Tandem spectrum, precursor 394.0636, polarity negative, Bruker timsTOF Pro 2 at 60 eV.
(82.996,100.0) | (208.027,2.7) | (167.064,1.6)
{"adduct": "[M+HCOO]-", "formula": "C16H16ClN3O2S", "groups": "amide, pyridine, piperidine, thiophene, aryl chloride", "smiles": "C1CC(NC(=O)c2ccsc2)CCN1C(=O)c1ccncc1Cl"}
